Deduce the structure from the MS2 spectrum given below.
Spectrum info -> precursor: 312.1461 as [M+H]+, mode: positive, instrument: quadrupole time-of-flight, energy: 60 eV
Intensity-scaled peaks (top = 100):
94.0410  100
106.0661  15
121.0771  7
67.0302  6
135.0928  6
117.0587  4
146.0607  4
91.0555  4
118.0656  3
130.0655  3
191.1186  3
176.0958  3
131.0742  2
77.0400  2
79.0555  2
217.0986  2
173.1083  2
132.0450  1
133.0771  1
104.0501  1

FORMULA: C16H17N5O2
SMILES: Cc1cc(NC(=O)c2nccnc2N)ccc1N1CCCC1=O
